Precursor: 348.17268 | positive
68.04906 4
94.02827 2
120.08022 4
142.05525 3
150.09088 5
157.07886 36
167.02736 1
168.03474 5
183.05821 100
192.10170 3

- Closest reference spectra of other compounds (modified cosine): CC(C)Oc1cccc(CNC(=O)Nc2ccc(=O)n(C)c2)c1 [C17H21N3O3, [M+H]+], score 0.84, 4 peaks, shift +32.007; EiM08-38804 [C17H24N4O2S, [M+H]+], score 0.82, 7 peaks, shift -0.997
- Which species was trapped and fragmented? [M+H]+
- Best-fit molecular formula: C18H25N3O2S
- Fragment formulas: 183.05821 C8H11N2OS+; 168.03474 C7H8N2OS+; 157.07886 C7H13N2S+; 150.09088 C9H12NO+; 120.08022 C8H10N+; 68.04906 C4H6N+
- Can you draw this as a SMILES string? CC(C)(C)c1csc(NC(=O)CC2(n3cccc3)CCOCC2)n1
- Instrument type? Orbitrap ID-X
- Which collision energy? NCE 60
